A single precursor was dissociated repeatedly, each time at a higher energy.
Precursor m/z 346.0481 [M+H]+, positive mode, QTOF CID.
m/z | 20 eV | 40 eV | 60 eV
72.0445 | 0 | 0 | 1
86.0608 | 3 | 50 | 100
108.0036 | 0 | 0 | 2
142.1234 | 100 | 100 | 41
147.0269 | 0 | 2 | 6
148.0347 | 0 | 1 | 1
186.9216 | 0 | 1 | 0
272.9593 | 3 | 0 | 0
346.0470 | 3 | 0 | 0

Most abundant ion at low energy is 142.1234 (C8H16NO+); at high energy it is 86.0608 (C4H8NO+).
Q: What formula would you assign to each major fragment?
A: 142.1234 C8H16NO+, 86.0608 C4H8NO+
Q: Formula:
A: C14H20BrNO2S
Q: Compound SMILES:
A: CC(C)CNC(=O)CCCS(=O)c1ccc(Br)cc1
